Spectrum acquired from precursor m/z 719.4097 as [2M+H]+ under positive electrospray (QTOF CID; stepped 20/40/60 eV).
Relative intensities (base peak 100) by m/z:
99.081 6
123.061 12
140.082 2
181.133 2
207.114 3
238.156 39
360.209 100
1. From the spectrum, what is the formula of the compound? C20H26FN3O2
2. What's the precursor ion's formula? C40H53F2N6O4+
3. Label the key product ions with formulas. 360.209 C20H27FN3O2+; 99.081 C6H11O+
4. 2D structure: Cc1c(C(=O)N(C)C(C)c2ccccc2F)cnn1CC1CCOCC1
